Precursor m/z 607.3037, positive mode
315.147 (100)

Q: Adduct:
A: [2M+Na]+
Q: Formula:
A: C19H20N2O
Q: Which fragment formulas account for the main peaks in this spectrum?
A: 315.147 C19H20N2NaO+
Q: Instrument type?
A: Bruker timsTOF Pro 2
Q: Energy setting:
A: 20 eV
Q: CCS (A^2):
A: 237.9
